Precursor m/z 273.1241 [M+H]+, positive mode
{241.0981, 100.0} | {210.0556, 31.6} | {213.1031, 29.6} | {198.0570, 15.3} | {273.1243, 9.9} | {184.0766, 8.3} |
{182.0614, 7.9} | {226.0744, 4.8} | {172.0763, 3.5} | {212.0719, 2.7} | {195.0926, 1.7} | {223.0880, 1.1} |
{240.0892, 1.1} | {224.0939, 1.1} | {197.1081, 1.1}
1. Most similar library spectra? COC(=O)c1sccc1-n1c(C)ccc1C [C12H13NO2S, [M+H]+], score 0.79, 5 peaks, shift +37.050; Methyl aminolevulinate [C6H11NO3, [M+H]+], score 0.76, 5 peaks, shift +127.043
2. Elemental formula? C15H16N2O3
3. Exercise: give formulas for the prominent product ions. 241.0981 C14H13N2O2+, 226.0744 C13H10N2O2+, 213.1031 C13H13N2O+, 210.0556 C13H8NO2+, 198.0570 C12H8NO2+
4. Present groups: amide; methoxy; benzene ring; pyridine
5. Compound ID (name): N-[3-(methoxymethyl)phenyl]-1-methyl-2-oxo-1,2-dihydropyridine-4-carboxamide
6. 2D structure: Cn1ccc(C(=O)Nc2cccc(COC)c2)cc1=O
7. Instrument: Bruker timsTOF Pro 2
8. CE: 20 eV
9. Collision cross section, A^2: 156.5
